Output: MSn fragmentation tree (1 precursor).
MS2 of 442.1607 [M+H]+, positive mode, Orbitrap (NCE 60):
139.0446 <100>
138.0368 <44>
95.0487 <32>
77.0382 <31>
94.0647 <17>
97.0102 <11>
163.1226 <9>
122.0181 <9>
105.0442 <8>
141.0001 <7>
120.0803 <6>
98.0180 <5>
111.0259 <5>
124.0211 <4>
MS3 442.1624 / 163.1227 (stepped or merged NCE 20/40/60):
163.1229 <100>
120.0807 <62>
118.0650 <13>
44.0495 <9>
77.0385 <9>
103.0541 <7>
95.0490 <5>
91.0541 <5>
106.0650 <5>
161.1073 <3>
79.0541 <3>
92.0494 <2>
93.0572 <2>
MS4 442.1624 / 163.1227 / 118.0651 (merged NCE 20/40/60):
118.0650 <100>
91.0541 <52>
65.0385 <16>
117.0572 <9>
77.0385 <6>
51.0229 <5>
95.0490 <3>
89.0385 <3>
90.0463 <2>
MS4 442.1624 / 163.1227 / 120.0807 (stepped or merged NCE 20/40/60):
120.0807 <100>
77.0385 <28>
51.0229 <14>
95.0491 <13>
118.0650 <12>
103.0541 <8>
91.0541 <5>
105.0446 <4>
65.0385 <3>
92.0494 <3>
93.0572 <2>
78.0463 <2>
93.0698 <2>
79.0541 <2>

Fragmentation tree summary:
C23H28N3O2S2+, minus C13H13NO2S2 gives C10H15N2+, minus C2H7N gives C8H8N+
C23H28N3O2S2+, minus C13H13NO2S2 gives C10H15N2+, minus C2H5N gives C8H10N+
Formula	C23H27N3O2S2
Smiles	CC(NS(=O)(=O)c1ccccc1)C(c1cccs1)N1CCN(c2ccccc2)CC1
